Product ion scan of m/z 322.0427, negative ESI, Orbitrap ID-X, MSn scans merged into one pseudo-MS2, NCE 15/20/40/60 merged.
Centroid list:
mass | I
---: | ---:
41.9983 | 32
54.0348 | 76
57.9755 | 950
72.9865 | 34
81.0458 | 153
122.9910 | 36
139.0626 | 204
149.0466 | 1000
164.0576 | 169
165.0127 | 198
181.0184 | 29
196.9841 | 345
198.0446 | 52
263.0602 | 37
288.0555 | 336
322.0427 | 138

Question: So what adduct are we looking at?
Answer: [M-H]-
Question: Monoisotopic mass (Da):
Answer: 323.0511
Question: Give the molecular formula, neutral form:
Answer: C12H13N5O2S2
Question: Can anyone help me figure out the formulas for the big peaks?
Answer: 198.0446 C6H8N5OS-, 196.9841 C7H5N2OS2-, 122.9910 C6H3OS-, 81.0458 C4H5N2-, 72.9865 CHN2S-, 57.9755 CNS-, 41.9983 CNO-
Question: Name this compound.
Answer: 1-methyl-N-{[2-(2-thienylacetyl)hydrazino]carbothioyl}-1H-pyrazole-5-carboxamide
Question: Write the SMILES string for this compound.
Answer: C(=O)(NC(=S)NNC(=O)Cc1cccs1)c1ccnn1C
